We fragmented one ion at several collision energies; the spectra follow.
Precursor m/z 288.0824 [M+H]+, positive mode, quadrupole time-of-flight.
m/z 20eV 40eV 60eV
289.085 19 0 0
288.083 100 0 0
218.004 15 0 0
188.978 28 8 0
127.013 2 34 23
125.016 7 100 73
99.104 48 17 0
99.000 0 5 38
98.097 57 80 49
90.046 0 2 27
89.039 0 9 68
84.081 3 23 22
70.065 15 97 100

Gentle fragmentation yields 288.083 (C13H19ClNO2S+) as the main ion, while stronger fragmentation makes 70.065 (C4H8N+) the main ion.
Formula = C13H18ClNO2S
Smiles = Cc1cc(S(=O)(=O)N2CCCCCC2)ccc1Cl
